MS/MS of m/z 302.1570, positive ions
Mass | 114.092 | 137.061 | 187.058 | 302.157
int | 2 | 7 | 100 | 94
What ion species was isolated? [M+H]+
Formula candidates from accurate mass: C10H25ClFN5S (-2.0 ppm), C15H21F2NO3 (+2.6 ppm), C11H20FN7S (+4.1 ppm), C9H22F2N5O2P (+6.0 ppm), C8H18F3N7O2 (+7.7 ppm); 24 CHNOPSFCl formulas within 10 ppm
Assigned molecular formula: C15H21F2NO3
Write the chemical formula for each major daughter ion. 187.058 C9H9F2O2+
In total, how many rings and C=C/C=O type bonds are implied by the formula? 5
Any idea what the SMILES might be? COc1cc(CN2CCC(CO)CC2)ccc1OC(F)F
MS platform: Bruker timsTOF Pro 2
Energy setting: 20 eV
CCS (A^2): 170.2
